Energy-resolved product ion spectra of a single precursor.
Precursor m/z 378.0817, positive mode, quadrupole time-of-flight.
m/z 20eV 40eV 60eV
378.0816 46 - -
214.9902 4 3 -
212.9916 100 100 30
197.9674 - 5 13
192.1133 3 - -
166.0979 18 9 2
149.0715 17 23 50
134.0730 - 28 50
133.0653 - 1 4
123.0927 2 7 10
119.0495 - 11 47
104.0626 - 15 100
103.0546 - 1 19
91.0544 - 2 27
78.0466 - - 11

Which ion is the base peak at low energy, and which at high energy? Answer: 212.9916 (C9H10BrO+) and 104.0626 (C8H8+), respectively.
1. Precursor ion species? [M+H]+
2. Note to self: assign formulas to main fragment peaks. 212.9916 C9H10BrO+; 166.0979 C8H12N3O+; 149.0715 C8H9N2O+; 134.0730 C7H8N3+; 123.0927 C7H11N2+; 104.0626 C8H8+; 103.0546 C8H7+; 91.0544 C7H7+
3. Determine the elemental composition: C17H20BrN3O2
4. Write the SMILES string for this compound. COc1cc(Br)ccc1C(C)NC(=O)c1cnn2c1CCCC2
